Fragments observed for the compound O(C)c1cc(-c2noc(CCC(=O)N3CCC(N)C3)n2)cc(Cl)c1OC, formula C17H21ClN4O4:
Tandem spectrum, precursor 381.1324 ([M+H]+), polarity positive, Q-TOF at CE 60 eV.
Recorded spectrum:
141.1030 = 36
141.0664 = 80
124.0756 = 13
123.0918 = 18
123.0555 = 56
113.0714 = 32
96.0452 = 17
95.0608 = 52
87.0921 = 17
85.0399 = 21
81.0449 = 96
70.0656 = 100
CCS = 193.7
